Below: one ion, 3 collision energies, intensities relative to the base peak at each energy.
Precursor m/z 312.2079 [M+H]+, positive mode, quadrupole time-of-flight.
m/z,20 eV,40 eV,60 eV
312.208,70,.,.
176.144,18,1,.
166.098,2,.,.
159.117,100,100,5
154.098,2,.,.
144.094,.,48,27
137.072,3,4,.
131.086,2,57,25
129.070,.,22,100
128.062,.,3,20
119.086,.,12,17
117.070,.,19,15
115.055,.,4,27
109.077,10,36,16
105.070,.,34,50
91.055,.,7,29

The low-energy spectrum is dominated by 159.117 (C12H15+), the high-energy spectrum by 129.070 (C10H9+).
- Which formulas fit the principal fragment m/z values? 176.144 C12H18N+; 159.117 C12H15+; 144.094 C11H12+; 131.086 C10H11+; 129.070 C10H9+; 128.062 C10H8+; 119.086 C9H11+; 117.070 C9H9+
- Anyone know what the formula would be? C19H25N3O
- SMILES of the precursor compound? C(C)(C(=O)N1Cc2cccc(C)c2CC1(C)C)c1cnn(C)c1
